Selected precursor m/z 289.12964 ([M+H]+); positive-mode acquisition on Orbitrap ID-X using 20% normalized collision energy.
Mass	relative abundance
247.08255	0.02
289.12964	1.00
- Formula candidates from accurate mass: C14H16N4O3 (+0.4 ppm), C12H18F2N4S (+1.2 ppm), C14H24O2S2 (+2.1 ppm), C9H16F4N4O2 (+4.9 ppm); 14 CHNOPSFCl formulas within 5 ppm
- From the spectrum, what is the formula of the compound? C14H16N4O3
- Formula, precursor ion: C14H17N4O3+
- Output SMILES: c1cc2c(cc1OC)N(C(=O)c1cnnn1C)CC(C)O2
